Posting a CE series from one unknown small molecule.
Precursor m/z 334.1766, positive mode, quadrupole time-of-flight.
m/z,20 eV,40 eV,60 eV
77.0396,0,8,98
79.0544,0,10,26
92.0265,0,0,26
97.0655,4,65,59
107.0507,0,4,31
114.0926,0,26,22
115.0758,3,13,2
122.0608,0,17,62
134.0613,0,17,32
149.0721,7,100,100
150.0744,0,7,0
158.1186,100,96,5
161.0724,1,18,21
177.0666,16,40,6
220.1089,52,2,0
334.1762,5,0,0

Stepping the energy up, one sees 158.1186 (C8H16NO2+) lose its lead to 149.0721 (C8H9N2O+).
Adduct: [M+H]+
Fragments: 220.1089 C11H14N3O2+; 177.0666 C9H9N2O2+; 161.0724 C9H9N2O+; 158.1186 C8H16NO2+; 149.0721 C8H9N2O+; 122.0608 C7H8NO+; 115.0758 C6H11O2+; 114.0926 C6H12NO+
Formula: C17H23N3O4
Smiles: c1cc(OC)ccc1-c1noc(CN(C)C2(CO)CCOCC2)n1
